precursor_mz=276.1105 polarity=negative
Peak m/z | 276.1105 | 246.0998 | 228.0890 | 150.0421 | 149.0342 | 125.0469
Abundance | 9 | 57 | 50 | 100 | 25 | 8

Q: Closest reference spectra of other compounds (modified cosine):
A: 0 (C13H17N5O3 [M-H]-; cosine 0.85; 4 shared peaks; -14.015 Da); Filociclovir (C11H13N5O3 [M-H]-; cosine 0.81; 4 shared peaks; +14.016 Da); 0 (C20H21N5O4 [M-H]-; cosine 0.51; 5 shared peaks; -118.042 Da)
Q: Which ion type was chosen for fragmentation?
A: [M-H]-
Q: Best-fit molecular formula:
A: C12H15N5O3
Q: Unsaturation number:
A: 8
Q: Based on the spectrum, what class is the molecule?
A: Nucleosides, nucleotides, and analogues > Nucleoside and nucleotide analogues
Q: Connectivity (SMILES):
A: C=C1C(CO)C(O)CC1n1cnc2c(=O)nc(N)[nH]c21
Q: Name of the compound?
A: Entecavir
Q: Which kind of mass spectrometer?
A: Orbitrap ID-X
Q: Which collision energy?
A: NCE 30
